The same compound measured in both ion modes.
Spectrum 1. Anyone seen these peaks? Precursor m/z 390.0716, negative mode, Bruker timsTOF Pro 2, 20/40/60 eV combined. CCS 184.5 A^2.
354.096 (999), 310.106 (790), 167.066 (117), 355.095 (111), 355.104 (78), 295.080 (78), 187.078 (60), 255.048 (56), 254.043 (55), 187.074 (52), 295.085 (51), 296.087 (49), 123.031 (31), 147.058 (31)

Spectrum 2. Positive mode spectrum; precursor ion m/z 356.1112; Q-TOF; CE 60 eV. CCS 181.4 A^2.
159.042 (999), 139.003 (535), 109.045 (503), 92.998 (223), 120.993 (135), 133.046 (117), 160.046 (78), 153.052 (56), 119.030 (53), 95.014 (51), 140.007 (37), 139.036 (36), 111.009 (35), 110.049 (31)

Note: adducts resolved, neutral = 355.1022 from 390.0716 as [M+Cl]-; 355.1039 from 356.1112 as [M+H]+.
Question: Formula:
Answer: C17H16F3NO4
Question: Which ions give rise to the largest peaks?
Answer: from the [M+H]+ precursor, 153.052 C9H7F2+; 139.003 C6H3O4+
Question: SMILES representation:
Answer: CC(C)(CNC(=O)c1cc(C(=O)O)co1)c1ccc(C(F)(F)F)cc1
